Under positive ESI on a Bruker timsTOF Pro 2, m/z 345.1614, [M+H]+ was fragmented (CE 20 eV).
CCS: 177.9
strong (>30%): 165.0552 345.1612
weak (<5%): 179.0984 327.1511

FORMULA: C19H21FN2O3
SMILES: COc1ccc(OC)c(C(=O)Nc2c(F)cccc2N2CCCC2)c1
